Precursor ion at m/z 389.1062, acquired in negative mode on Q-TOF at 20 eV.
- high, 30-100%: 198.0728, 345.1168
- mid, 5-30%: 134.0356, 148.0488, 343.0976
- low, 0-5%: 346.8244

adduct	[M+HCOO]-
candidate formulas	C17H14F2N4O2 (-1.4 ppm), C19H17FO5 (+5.8 ppm), C11H18F6O5 (+6.3 ppm); 87 CHNOPSFCl formulas within 10 ppm
formula	C17H14F2N4O2
rdbe	12
groups	amide, benzene ring, pyridine
smiles	O=C(c1ccc2nncn2c1)N1CCCc2cc(OC(F)F)ccc21
